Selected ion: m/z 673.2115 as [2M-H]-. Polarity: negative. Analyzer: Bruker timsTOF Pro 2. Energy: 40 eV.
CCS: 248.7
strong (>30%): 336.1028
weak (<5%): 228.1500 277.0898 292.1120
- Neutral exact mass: 337.1096
- What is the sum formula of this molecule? C15H19N3O4S
- Which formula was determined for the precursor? C30H37N6O8S2-
